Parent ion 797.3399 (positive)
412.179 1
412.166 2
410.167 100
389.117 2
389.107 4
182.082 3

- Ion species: [2M+Na]+
- What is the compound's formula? C21H23F2N3O2
- Which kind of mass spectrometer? Bruker timsTOF Pro 2
- Which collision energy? 60 eV
- Collision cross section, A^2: 276.0
